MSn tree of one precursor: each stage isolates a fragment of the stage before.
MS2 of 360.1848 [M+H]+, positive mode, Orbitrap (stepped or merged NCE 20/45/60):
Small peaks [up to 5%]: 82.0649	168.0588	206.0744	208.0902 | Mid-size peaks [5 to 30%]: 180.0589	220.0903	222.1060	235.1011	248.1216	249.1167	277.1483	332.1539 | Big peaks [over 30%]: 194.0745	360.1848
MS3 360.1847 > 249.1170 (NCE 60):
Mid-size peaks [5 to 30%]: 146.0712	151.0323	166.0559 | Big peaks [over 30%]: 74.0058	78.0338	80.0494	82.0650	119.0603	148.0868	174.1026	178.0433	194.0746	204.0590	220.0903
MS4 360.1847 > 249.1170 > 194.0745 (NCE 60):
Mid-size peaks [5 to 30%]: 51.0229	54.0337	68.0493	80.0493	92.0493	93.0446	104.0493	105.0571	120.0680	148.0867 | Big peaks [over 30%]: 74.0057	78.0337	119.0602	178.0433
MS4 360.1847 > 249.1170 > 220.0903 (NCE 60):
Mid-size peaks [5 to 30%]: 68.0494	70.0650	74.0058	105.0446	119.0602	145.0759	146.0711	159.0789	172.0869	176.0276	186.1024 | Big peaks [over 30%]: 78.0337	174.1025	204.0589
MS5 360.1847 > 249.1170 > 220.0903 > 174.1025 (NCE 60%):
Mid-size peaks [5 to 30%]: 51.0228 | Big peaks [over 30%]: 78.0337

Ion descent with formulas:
C18H26N5OS+ -(C6H9NO)-> C12H17N4S+ -(C3H5N)-> C9H12N3S+
C18H26N5OS+ -(C6H9NO)-> C12H17N4S+ -(CH3N)-> C11H14N3S+ -(CH2S)-> C10H12N3+
FORMULA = C18H25N5OS
SMILES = c1(C2CCC2)cc(N2CCN(Cc3cc(C)on3)CC2)nc(SC)n1
